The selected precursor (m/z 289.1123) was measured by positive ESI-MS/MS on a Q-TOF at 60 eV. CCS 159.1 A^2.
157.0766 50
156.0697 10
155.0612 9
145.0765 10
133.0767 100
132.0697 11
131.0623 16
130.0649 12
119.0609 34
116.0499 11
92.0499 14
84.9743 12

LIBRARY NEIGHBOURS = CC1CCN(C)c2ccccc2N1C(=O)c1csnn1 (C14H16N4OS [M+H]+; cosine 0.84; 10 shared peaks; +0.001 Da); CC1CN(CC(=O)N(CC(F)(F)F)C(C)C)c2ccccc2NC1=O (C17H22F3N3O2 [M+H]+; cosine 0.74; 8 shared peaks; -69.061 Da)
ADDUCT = [M+H]+
FORMULA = C14H16N4OS
PRECURSOR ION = C14H17N4OS+
FRAGMENTS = 157.0766 C10H9N2+; 133.0767 C8H9N2+; 119.0609 C7H7N2+
RDBE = 9
SMILES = CC1CN(C)c2ccccc2N(C(=O)c2csnn2)C1
